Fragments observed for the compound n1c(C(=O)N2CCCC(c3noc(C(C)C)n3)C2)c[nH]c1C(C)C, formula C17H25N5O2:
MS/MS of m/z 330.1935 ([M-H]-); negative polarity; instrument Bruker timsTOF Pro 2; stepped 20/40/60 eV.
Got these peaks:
strong (>30%): 111.057 [C5H7N2O-] 330.193 [C17H24N5O2-]
medium (5-30%): 107.062 [C6H7N2-] 109.078 [C6H9N2-] 152.082 [C7H10N3O-] 194.131 [C10H16N3O-] 218.130 [C12H16N3O-] 243.125 260.151 [C13H18N5O-]
